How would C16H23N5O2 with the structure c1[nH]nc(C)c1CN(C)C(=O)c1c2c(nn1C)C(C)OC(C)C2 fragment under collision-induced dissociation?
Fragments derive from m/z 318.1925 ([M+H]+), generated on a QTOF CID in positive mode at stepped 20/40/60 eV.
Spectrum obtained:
Mass|I|Ion
318.1926|866|C16H24N5O2+
300.1821|206|C16H22N5O+
257.1403|141|C14H17N4O+
224.1398|1000|C11H18N3O2+
218.1295|70|C12H16N3O+
206.1294|809|C11H16N3O+
193.0972|80|C10H13N2O2+
180.1139|121|C9H14N3O+
175.0878|158|C10H11N2O+
149.1083|110|C9H13N2+
149.0716|228|C8H9N2O+
147.0924|54|C9H11N2+
123.0923|204|C7H11N2+
123.0558|57|C6H7N2O+
121.0771|309|C7H9N2+
106.0658|26|C7H8N+
105.0450|28|C6H5N2+
95.0610|798|C5H7N2+
94.0654|75|
80.0500|57|C5H6N+
